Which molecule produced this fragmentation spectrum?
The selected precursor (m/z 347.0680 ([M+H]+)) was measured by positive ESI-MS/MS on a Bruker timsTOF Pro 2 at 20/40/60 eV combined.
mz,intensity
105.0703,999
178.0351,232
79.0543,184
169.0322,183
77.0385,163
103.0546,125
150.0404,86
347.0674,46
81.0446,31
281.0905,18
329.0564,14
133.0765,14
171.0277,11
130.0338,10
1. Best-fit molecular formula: C14H13F3N2O3S
2. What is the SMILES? Cc1ccc(C)c(S(=O)(=O)Nc2cc(C(F)(F)F)c[nH]c2=O)c1
